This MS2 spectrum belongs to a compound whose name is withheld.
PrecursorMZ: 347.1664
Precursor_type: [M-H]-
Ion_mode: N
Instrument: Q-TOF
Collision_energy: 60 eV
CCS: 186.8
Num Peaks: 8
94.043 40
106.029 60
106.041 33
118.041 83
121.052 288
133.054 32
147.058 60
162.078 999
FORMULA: C16H24N6OS
RDBE: 8
SMILES: Cc1nc(NCC2(N3CCOCC3)CCSC2)c2cnn(C)c2n1
